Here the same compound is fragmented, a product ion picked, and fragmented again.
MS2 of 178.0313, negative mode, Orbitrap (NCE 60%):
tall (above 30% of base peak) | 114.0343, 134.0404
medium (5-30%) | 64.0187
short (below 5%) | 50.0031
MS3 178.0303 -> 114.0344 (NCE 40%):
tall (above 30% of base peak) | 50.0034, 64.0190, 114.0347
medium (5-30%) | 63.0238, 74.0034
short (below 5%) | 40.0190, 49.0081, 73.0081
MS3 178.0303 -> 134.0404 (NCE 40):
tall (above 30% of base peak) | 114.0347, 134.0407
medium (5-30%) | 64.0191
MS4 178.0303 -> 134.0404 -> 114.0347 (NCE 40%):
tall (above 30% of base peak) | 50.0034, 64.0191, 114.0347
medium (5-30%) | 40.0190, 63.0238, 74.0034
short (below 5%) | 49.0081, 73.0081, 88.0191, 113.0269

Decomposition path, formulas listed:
C9H5FNO2- -(CHFO2)-> C8H4N-
C9H5FNO2- -(CO2)-> C8H5FN- -(FH)-> C8H4N-
Which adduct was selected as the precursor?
[M-H]-
Best-fit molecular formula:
C9H6FNO2
Compound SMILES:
O=C(O)c1c[nH]c2ccc(F)cc12
Give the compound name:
5-fluoro-1H-indole-3-carboxylic acid
